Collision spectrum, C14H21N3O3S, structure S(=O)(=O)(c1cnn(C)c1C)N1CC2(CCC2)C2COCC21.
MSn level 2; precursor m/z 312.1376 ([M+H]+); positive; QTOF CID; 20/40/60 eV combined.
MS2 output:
# S (above 30% of base peak)
159.023 312.139
# M (5-30%)
95.063 95.086 96.069 122.097 152.108 216.070
CCS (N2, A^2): 172.6
